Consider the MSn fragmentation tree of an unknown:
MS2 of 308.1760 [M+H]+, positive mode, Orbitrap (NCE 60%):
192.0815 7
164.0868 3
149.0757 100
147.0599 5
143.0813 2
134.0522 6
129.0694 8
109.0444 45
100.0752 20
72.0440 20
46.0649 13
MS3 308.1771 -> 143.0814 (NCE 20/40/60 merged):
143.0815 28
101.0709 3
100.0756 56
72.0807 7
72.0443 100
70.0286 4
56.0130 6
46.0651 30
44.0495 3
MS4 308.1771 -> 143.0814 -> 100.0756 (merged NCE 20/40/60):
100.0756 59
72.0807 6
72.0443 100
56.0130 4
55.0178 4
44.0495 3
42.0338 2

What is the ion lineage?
C16H23FN3O2+ -(C10H12FN)-> C6H11N2O2+ -(CHNO)-> C5H10NO+
FORMULA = C16H22FN3O2
SMILES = N1(C(=O)NCCC(=O)N(C)C)CCCC1c1cccc(F)c1
